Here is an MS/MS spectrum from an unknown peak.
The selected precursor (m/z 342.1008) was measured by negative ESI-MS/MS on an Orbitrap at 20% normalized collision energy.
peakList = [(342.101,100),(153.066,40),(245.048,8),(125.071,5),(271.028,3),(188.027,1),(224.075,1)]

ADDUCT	[M-H]-
FORMULA	C18H18ClN3O2
GROUPS	amide; benzene ring; pyridine; aryl chloride
SMILES	O=C(CNC(=O)c1cncc(-c2ccc(Cl)cc2)c1)NCC1CC1
NAME	2-{[5-(4-chlorophenyl)pyridin-3-yl]formamido}-N-(cyclopropylmethyl)acetamide
